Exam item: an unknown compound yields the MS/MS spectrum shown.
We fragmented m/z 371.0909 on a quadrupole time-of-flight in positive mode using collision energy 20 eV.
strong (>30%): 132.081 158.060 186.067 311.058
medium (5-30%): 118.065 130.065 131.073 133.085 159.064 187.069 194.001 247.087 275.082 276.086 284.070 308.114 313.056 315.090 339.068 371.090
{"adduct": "[M+H]+", "neutral_losses": "CH4O (methanol) to 339.068", "formula": "C18H15ClN4O3", "groups": "ester; amide; methoxy; benzene ring; aryl chloride", "smiles": "COC(=O)c1ccc(Cl)c(NC(=O)c2cn(-c3ccc(C)cc3)nn2)c1", "name": "methyl 4-chloro-3-[1-(4-methylphenyl)-1H-1,2,3-triazole-4-amido]benzoate"}
